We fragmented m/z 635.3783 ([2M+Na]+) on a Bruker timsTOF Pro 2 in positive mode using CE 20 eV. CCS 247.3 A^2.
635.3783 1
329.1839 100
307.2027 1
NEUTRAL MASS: 306.1943
FORMULA: C17H26N2O3
FRAGMENTS: 329.1839 C17H26N2NaO3+
